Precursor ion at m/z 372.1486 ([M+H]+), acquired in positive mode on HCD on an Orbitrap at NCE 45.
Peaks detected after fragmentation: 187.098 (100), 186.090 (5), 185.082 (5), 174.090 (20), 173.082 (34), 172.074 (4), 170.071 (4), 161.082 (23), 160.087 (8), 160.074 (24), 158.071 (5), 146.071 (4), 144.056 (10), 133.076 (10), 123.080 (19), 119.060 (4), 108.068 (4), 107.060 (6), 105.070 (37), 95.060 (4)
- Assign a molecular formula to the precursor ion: C18H22N5O2S+
- Note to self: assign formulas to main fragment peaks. 187.098 C10H11N4+, 174.090 C9H10N4+, 173.082 C9H9N4+, 161.082 C8H9N4+, 160.074 C8H8N4+, 144.056 C8H6N3+, 107.060 C6H7N2+, 105.070 C8H9+
- Precursor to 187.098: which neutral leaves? C8H11NO2S
- Candidate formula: C18H21N5O2S
- Total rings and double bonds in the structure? 11
- Which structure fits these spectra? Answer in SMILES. c1ccn(-c2ccc(NCCNS(=O)(=O)c3cc(C)ccc3C)nn2)c1
